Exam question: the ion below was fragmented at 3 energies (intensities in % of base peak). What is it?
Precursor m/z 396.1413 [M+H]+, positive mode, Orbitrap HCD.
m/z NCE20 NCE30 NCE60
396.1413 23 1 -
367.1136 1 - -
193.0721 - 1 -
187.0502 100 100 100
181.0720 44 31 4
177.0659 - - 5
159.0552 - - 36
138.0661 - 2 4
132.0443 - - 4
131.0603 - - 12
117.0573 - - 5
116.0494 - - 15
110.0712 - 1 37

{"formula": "C18H17N7O4", "smiles": "C1(CNC(=O)c2ccc(-n3cc[nH]c3=O)cc2)(c2nccn2C)NC(=O)NC1=O"}
